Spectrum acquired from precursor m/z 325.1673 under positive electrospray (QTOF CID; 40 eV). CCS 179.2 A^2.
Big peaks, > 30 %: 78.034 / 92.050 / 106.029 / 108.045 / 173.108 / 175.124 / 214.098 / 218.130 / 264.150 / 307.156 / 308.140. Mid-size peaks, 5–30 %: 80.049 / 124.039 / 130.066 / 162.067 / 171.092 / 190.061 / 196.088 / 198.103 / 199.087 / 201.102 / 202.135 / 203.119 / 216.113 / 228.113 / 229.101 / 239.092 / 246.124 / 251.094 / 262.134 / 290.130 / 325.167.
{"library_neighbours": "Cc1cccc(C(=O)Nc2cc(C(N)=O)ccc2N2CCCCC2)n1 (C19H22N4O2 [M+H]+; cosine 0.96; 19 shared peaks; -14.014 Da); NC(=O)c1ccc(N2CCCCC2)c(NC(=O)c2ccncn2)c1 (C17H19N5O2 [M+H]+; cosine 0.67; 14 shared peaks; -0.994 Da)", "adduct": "[M+H]+", "candidate_formulas": "C18H20N4O2 (+4.3 ppm), C16H30Cl2O2 (-7.0 ppm), C15H21F5N2 (-7.6 ppm); 32 CHNOPSFCl formulas within 10 ppm", "formula": "C18H20N4O2", "smiles": "NC(=O)c1ccc(N2CCCCC2)c(NC(=O)c2ccccn2)c1"}
